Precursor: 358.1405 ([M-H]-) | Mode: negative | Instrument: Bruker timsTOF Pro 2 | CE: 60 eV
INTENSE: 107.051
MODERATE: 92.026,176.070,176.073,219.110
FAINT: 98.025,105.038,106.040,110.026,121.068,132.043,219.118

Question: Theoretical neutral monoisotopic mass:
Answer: 359.1481
Question: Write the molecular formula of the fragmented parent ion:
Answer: C18H20N3O5-
Question: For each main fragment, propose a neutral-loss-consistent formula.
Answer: 176.073 C10H10NO2-; 110.026 C5H4NO2-; 107.051 C7H7O-; 98.025 C4H4NO2-
Question: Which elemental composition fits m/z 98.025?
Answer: C4H4NO2-
Question: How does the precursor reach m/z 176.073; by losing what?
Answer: C8H10N2O3
Question: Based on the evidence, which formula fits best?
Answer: C18H21N3O5
Question: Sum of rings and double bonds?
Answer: 10
Question: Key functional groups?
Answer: amide; imide; phenol; benzene ring; piperazine
Question: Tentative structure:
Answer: Cc1ccc(C(=O)N2CCN(C(=O)CN3C(=O)CCC3=O)CC2)c(O)c1
